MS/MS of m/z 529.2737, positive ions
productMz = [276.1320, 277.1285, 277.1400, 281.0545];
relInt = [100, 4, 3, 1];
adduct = [2M+Na]+
formula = C12H19N3O3
instrument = Bruker timsTOF Pro 2
collision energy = 20 eV
ccs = 220.3
